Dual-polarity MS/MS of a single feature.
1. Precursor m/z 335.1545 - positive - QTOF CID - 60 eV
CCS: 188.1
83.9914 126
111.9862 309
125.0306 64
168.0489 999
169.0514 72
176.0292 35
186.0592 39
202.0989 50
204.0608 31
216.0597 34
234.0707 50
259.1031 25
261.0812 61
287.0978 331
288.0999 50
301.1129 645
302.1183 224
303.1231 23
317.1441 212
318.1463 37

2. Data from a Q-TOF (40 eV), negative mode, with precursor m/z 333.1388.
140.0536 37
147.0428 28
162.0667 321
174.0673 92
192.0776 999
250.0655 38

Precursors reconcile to 334.1472 from 335.1545 as [M+H]+, 334.1461 from 333.1388 as [M-H]-.
Q: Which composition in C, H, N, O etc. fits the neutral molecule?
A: C16H22N4O2S
Q: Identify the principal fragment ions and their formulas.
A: from the [M+H]+ precursor, 317.1441 C16H21N4OS+; 301.1129 C15H17N4OS+; 287.0978 C14H15N4OS+; 168.0489 C8H10NOS+; 111.9862 C4H2NOS+
Q: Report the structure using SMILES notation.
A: CC(C)(C)c1nc(C(=O)Nc2cc(C3CCOCC3)[nH]n2)cs1
